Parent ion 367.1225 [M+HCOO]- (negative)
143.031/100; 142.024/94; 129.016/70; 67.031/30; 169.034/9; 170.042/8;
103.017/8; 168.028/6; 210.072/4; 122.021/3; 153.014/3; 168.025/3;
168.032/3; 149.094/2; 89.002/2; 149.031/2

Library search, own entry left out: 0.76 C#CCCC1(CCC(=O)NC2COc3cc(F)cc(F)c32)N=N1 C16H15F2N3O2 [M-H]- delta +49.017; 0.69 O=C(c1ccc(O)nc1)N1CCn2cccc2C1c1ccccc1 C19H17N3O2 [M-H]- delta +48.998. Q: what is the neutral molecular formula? C15H16F2N4O2. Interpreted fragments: 170.042 C8H6F2NO-; 168.028 C8H4F2NO-; 143.031 C7H5F2O-; 129.016 C6H3F2O-; 103.017 C7H3O-. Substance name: 3-(4,6-difluoro-2,3-dihydro-1-benzofuran-3-yl)-1-[3-(1H-imidazol-1-yl)propyl]urea. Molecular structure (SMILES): O=C(NCCCn1ccnc1)NC1COc2cc(F)cc(F)c21. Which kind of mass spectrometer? Bruker timsTOF Pro 2. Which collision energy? 60 eV. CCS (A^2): 184.4.
